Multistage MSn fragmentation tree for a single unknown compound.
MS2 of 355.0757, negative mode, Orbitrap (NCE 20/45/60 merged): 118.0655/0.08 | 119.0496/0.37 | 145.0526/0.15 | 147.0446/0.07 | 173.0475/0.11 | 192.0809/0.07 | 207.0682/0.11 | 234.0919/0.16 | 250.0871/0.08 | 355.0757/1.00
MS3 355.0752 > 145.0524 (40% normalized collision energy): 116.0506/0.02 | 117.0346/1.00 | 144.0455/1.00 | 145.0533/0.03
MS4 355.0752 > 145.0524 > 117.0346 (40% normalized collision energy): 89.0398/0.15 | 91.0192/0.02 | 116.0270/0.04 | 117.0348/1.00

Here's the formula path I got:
C18H15N2O4S- -(C9H8NO3S)-> C9H7NO- -(CH2N)-> C8H5O-
Fragmented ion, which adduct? [M-H]-. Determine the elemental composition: C18H16N2O4S. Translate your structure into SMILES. CC(=O)NS(=O)(=O)c1ccc(-c2c(-c3ccccc3)noc2C)cc1.
